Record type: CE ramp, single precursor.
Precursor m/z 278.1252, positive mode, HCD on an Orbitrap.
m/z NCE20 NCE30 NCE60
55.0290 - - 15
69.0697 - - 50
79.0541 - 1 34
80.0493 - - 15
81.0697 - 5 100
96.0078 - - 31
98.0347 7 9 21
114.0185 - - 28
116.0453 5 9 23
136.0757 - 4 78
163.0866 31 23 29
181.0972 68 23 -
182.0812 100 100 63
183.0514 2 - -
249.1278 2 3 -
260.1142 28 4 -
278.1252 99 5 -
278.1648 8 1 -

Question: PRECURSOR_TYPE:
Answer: [M+H]+
Question: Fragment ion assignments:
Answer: 260.1142 C12H14N5O2+; 181.0972 C9H13N2O2+; 163.0866 C9H11N2O+; 136.0757 C8H10NO+; 98.0347 C3H4N3O+; 96.0078 C4H2NO2+; 80.0493 C5H6N+; 69.0697 C5H9+
Question: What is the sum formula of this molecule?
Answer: C12H15N5O3
Question: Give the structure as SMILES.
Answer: O=C(NCc1nc(=O)[nH][nH]1)c1coc(C2CCCC2)n1
